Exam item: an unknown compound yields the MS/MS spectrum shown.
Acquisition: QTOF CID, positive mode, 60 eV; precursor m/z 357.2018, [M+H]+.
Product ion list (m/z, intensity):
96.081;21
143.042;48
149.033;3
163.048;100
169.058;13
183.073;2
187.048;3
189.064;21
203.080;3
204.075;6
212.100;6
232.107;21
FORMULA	C16H23F3N6
GROUPS	tertiary amine, piperidine, imidazole, trifluoromethyl
SMILES	CC(C)Cn1ncnc1CN1CCCC(c2ncc(C(F)(F)F)[nH]2)C1
NAME	1-{[1-(2-methylpropyl)-1H-1,2,4-triazol-5-yl]methyl}-3-[5-(trifluoromethyl)-1H-imidazol-2-yl]piperidine
